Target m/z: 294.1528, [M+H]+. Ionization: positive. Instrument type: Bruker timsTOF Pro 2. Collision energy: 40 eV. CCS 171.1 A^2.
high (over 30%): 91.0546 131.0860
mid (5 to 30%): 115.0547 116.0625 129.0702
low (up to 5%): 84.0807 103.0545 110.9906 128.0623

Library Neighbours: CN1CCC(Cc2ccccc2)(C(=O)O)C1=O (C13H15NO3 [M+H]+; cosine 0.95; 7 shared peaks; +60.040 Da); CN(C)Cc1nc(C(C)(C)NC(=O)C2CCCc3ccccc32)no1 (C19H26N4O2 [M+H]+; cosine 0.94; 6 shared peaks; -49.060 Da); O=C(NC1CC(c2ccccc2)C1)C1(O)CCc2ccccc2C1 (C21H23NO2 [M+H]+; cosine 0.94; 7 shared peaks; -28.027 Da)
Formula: C16H23NO2S
Fragments: 131.0860 C10H11+; 129.0702 C10H9+; 116.0625 C9H8+; 115.0547 C9H7+; 91.0546 C7H7+
Diagnostic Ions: 91.0546 = benzyl/tropylium
Smiles: CC1(CS(C)(=O)=O)CN(CC2CC2c2ccccc2)C1
